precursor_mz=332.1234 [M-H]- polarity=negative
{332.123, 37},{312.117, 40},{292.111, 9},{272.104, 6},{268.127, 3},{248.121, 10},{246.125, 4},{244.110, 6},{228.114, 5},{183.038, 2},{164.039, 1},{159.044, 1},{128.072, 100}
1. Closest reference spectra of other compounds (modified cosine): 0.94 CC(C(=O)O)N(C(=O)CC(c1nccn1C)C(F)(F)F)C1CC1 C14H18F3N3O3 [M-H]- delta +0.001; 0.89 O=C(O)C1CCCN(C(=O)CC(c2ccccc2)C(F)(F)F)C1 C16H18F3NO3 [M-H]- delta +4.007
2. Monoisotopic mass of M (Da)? 333.1300
3. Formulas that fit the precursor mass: C16H22ClF2NO2 (-0.1 ppm), C9H24N3O8P (+1.7 ppm), C14H18F3N3O3 (+2.0 ppm), C8H21ClFN7O4 (-6.2 ppm), C13H20FN3O6 (-8.8 ppm); 52 CHNOPSFCl formulas within 10 ppm
4. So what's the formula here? C14H18F3N3O3
5. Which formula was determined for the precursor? C14H17F3N3O3-
6. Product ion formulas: 312.117 C14H16F2N3O3-; 292.111 C14H15FN3O3-; 272.104 C14H14N3O3-; 244.110 C13H14N3O2-; 128.072 C6H10NO2-
7. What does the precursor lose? FH (hydrogen fluoride) to 312.117
8. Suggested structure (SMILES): Cn1ccnc1C(CC(=O)N1CCCCC1C(=O)O)C(F)(F)F
9. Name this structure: 1-[4,4,4-trifluoro-3-(1-methyl-1H-imidazol-2-yl)butanoyl]piperidine-2-carboxylic acid
10. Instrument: Bruker timsTOF Pro 2
11. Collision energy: 20/40/60 eV combined
12. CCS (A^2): 168.8
